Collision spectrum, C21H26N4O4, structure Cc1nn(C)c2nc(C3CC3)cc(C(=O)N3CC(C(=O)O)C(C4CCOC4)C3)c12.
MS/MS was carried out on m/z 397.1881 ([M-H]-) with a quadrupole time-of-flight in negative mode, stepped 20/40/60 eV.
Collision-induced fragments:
[peak 171.080 6; peak 186.103 49 C11H12N3-; peak 353.198 50 C20H25N4O2-; peak 397.188 100 C21H25N4O4-]
CCS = 214.0
